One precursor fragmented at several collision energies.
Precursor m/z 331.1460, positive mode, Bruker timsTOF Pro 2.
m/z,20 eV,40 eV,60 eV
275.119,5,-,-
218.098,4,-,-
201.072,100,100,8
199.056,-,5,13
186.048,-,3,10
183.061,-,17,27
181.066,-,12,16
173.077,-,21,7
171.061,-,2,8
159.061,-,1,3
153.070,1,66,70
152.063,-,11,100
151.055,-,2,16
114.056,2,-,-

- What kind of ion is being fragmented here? [M+H]+
- For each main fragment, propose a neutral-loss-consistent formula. 201.072 C13H10FO+, 199.056 C13H8FO+, 186.048 C12H7FO+, 183.061 C13H8F+, 173.077 C12H10F+, 153.070 C12H9+
- Suggest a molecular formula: C18H19FN2O3
- Predicted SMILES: CCC(=O)NCC(=O)NCc1ccccc1Oc1ccccc1F
- Identity: N-[({[2-(2-fluorophenoxy)phenyl]methyl}carbamoyl)methyl]propanamide
